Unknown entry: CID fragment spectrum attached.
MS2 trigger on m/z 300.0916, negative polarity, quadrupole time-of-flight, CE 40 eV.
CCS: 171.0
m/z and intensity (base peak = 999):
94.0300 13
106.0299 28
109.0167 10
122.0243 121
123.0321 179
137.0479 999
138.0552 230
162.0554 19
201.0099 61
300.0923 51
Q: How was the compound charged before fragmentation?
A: [M-H]-
Q: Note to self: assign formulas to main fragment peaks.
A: 138.0552 C7H8NO2-, 137.0479 C7H7NO2-, 122.0243 C6H4NO2-
Q: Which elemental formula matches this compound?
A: C13H19NO5S
Q: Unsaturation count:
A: 5
Q: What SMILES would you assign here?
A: COc1cc(O)cc(NS(=O)(=O)CC2CCCCO2)c1
